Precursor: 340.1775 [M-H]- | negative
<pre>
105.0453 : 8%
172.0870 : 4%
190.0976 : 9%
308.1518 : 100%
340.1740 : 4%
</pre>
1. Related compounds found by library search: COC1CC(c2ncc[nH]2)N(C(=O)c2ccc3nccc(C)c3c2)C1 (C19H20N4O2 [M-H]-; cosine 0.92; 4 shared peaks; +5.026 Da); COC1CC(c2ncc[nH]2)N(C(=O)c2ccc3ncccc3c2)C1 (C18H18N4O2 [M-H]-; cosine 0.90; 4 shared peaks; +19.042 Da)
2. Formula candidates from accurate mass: C15H27ClF3N3 (+0.6 ppm), C18H23N5O2 (-1.2 ppm), C15H24FN5O3 (-4.5 ppm), C11H28N5O5P (+5.8 ppm), C14H31NO6S (-7.1 ppm); 30 CHNOPSFCl formulas within 10 ppm
3. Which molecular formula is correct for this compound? C18H23N5O2
4. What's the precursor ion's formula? C18H22N5O2-
5. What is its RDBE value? 10
6. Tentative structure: COC1CC(c2ncc[nH]2)N(C(=O)c2ccc(NCC3CC3)nc2)C1
7. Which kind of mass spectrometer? Bruker timsTOF Pro 2
8. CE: 20 eV
9. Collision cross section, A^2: 191.6
